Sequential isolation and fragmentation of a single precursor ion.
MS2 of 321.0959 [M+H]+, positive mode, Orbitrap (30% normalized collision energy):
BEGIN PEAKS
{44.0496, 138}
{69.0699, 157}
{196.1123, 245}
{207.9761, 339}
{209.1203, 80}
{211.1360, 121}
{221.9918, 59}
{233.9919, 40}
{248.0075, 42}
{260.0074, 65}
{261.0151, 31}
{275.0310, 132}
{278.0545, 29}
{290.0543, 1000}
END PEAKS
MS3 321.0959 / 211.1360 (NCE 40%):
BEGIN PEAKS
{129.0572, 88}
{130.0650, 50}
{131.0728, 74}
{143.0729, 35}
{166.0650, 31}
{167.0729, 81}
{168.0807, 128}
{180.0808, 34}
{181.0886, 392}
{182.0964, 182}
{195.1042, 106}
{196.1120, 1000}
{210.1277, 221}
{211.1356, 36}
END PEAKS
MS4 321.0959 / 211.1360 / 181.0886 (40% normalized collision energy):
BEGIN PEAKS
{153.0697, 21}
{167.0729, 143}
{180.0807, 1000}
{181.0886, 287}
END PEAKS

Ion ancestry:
C16H22BrN2+, minus CH5BrN gives C15H17N+, minus C2H6 gives C13H11N+
Which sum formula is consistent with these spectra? C16H21BrN2
Any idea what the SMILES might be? C=CC(C)(C)c1[nH]c2cc(Br)ccc2c1CCNC
What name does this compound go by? desformylflustrabromine
